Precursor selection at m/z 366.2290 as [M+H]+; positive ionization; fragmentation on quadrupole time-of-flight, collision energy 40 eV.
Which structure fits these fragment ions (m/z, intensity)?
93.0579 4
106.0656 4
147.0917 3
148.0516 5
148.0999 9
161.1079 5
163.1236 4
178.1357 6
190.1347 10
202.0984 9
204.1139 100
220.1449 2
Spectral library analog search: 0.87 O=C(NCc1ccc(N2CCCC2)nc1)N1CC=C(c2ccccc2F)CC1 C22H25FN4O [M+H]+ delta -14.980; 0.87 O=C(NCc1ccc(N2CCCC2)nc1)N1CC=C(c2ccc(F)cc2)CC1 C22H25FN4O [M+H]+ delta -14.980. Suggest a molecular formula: C21H27N5O. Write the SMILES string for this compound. O=C(CN(Cc1ccncc1)C1CC1)Nc1ccc(N2CCCCC2)nc1. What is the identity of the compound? 2-{cyclopropyl[(pyridin-4-yl)methyl]amino}-N-[6-(piperidin-1-yl)pyridin-3-yl]acetamide.
